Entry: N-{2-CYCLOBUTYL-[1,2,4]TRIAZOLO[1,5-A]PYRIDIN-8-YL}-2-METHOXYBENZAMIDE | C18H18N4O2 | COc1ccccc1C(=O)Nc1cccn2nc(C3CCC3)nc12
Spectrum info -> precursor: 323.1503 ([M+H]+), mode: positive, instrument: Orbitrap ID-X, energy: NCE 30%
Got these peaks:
Large [above 30% of base peak] at m/z 135.044, 305.140, 323.150.
Medium [5-30%] at m/z 277.109.
Small [below 5%] at m/z 199.098, 295.119.
